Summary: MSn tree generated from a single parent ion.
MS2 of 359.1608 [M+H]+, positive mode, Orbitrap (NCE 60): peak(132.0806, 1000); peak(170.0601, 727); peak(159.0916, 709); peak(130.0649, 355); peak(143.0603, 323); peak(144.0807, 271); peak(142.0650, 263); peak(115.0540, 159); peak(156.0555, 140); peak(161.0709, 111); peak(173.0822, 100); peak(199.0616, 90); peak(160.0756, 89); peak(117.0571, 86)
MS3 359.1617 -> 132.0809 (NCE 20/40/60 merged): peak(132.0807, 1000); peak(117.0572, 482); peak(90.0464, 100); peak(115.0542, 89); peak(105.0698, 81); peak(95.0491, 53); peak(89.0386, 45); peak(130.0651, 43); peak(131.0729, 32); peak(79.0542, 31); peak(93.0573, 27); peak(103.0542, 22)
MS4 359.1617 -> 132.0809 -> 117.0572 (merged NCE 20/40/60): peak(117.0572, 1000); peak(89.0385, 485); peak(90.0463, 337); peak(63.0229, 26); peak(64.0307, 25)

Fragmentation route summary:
C20H19N6O+ -(C11H9N5O)-> C9H10N+ -(CH3)-> C8H7N+
FORMULA	C20H18N6O
CLASS	Indoles and derivatives / Tryptamines and derivatives
SMILES	NC(Cc1c[nH]c2ccccc12)C(=O)NN=Cc1ccc2nccnc2c1
NAME	Rhosin
